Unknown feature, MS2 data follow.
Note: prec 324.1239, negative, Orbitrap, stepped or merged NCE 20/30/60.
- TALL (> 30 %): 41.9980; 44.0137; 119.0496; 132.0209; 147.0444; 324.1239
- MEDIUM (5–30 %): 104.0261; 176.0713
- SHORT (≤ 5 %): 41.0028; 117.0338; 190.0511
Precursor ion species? [M-H]-. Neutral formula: C19H19NO4. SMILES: COc1cccc2cc(C(=O)NCCC(O)c3ccccc3)oc12.
